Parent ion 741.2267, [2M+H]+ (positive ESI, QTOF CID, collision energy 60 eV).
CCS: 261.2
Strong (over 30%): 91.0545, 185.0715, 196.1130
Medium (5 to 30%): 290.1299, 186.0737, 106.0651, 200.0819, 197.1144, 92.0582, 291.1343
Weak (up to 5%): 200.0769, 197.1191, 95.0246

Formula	C18H18N4O3S
Name	1-benzyl-N-[4-(sulfamoylmethyl)phenyl]-1H-pyrazole-4-carboxamide
Smiles	NS(=O)(=O)Cc1ccc(NC(=O)c2cnn(Cc3ccccc3)c2)cc1
